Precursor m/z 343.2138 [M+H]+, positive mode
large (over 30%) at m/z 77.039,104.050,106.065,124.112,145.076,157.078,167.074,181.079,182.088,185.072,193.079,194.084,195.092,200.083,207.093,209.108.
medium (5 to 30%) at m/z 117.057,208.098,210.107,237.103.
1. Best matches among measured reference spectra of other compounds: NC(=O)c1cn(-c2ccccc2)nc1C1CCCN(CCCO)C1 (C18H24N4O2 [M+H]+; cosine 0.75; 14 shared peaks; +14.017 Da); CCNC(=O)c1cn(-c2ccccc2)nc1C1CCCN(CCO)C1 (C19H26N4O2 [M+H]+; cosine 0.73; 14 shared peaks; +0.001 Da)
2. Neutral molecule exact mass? 342.2056
3. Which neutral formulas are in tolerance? C19H26N4O2 (+2.8 ppm), C13H28F2N4O4 (-3.9 ppm), C15H32ClFN2O3 (-5.9 ppm), C17H25F3N4 (+9.9 ppm); 33 CHNOPSFCl formulas within 10 ppm
4. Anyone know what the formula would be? C19H26N4O2
5. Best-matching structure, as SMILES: CC(C)(O)CN1CCCC(c2nn(-c3ccccc3)cc2C(N)=O)C1
6. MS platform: Bruker timsTOF Pro 2
7. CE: 60 eV
8. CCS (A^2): 181.7
